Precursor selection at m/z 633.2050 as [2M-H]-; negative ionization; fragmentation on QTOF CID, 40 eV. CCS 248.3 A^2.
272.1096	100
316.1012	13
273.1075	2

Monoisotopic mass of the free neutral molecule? 317.1063. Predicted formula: C17H16FNO4. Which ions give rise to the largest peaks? 272.1096 C16H15FNO2-. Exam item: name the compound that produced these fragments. 5-{[cyclopropyl(4-fluorophenyl)methyl](methyl)carbamoyl}furan-3-carboxylic acid. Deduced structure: C1CC1C(c1ccc(F)cc1)N(C)C(=O)c1cc(C(=O)O)co1.
